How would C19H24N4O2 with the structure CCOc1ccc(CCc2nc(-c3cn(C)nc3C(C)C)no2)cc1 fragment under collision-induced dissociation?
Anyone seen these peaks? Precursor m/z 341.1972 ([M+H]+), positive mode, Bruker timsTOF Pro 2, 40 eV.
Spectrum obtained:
strong (>30%): 107.050 [C7H7O+] 135.081 [C9H11O+] 206.117
medium (5-30%): 121.066 [C8H9O+] 123.067 [C5H7N4+] 150.102 164.070 341.198 [C19H25N4O2+]
Ion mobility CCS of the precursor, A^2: 189.9
